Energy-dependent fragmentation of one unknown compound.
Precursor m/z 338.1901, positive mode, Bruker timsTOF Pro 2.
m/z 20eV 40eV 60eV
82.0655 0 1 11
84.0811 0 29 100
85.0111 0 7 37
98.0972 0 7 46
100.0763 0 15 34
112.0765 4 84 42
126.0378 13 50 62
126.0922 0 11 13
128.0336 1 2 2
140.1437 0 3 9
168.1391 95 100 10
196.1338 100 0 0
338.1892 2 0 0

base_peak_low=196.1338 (C11H18NO2+); base_peak_high=84.0811 (C5H10N+)
Identify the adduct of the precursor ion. [M+H]+. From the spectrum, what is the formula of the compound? C17H27N3O2S. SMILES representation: Cc1nc(C)c(CNC(=O)C(CC(C)C)N2CCCCC2=O)s1.
